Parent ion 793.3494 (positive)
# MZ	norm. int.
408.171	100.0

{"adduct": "[2M+Na]+", "neutral_mass": "385.1802", "formula": "C21H24FN3O3", "instrument": "Bruker timsTOF Pro 2", "collision_energy": "stepped 20/40/60 eV", "ccs": "277.3"}
